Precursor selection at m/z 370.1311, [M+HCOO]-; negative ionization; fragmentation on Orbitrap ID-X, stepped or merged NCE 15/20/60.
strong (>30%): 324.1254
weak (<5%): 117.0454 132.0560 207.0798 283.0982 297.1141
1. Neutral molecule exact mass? 325.1327
2. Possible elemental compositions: C20H15N5 (+0.5 ppm), C13H21F2NO6 (-2.5 ppm), C11H24ClN5O2S (-3.2 ppm), C9H18ClF2N9 (-3.9 ppm); 19 CHNOPSFCl formulas within 5 ppm
3. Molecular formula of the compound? C20H15N5
4. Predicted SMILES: c1cc(Nc2nc3ccccc3[nH]2)cc(-c2nc3ccccc3[nH]2)c1
